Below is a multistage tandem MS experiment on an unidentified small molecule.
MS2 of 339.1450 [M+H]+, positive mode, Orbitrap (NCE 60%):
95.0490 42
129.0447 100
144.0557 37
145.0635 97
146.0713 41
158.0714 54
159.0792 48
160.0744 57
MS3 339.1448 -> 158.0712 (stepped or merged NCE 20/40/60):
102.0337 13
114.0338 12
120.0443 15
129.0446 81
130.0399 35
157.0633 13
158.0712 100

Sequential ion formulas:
C18H19N4O3+ -(C9H11NO3)-> C9H8N3+
{"formula": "C18H18N4O3", "smiles": "CCOc1ccccc1OCC(=O)NN=C1N=C(N)c2ccccc21"}
